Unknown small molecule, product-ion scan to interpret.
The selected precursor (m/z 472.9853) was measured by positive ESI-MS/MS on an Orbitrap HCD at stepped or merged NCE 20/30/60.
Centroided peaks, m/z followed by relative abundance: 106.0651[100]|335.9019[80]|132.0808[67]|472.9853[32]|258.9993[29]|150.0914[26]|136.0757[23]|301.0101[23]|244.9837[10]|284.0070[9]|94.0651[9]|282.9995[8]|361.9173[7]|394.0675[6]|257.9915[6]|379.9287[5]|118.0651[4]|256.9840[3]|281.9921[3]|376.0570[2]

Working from [M+H]+: M = 472.9853 - 1.0073 = 471.9780 Da.
Allowing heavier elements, C21H18Br2N2O fits at -1.2 ppm (RDBE 13).
Working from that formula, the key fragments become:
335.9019 C13H8Br2N+, loss of C8H11NO
301.0101 C15H12BrNO+, loss of C6H7BrN
258.9993 C13H10BrN+, loss of C8H9BrNO
150.0914 C9H12NO+, loss of C12H7Br2N
136.0757 C8H10NO+, loss of C13H9Br2N
132.0808 C9H10N+, loss of C12H9Br2NO
106.0651 C7H8N+, loss of C14H11Br2NO
Give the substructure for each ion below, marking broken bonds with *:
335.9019 *Cn1c2ccc(Br)cc2c2cc(Br)ccc21
150.0914 *CC(O)CNc1ccccc1
136.0757 *C(O)CNc1ccccc1
132.0808 *CC(*)CNc1ccccc1
It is P7C3, C21H18Br2N2O; SMILES string OC(CNc1ccccc1)Cn1c2ccc(Br)cc2c2cc(Br)ccc21.
